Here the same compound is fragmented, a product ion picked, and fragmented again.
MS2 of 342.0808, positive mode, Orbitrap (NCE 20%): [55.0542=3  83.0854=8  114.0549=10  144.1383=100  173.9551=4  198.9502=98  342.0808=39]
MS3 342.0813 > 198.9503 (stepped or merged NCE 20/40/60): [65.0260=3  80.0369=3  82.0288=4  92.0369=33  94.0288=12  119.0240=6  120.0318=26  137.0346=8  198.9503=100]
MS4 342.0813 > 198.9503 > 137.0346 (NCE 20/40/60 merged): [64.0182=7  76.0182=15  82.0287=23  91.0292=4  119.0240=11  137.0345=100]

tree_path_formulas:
C14H21BrN3O2+ -(C8H17NO)-> C6H4BrN2O+
1. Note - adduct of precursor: [M+H]+
2. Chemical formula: C14H20BrN3O2
3. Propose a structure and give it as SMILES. CC(C)CC1COCCN1C(=O)Nc1ccncc1Br
